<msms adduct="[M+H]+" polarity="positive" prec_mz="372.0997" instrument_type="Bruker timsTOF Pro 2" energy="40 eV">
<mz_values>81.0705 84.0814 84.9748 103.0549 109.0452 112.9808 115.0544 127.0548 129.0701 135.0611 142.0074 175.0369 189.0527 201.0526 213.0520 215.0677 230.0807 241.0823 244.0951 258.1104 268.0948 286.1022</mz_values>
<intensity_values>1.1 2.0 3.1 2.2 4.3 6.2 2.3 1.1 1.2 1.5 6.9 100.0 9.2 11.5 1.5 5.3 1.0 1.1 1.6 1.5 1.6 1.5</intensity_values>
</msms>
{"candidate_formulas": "C16H16F3N3O2S (+2.4 ppm), C14H13N9O2S (+3.1 ppm), C14H18F4NO4P (+4.0 ppm), C9H16F6N5O2P (-5.8 ppm), C16H22ClN3OS2 (+8.5 ppm); 129 CHNOPSFCl formulas within 10 ppm", "formula": "C16H16F3N3O2S", "fragments": "201.0526 C10H8F3O+, 189.0527 C9H8F3O+, 175.0369 C8H6F3O+, 142.0074 C4H4N3OS+, 112.9808 C3HN2OS+", "groups": "amide, benzene ring, pyrrolidine, trifluoromethyl", "smiles": "c1cc(OC(F)(F)F)ccc1CC1(C)CCCN1C(=O)c1csnn1"}
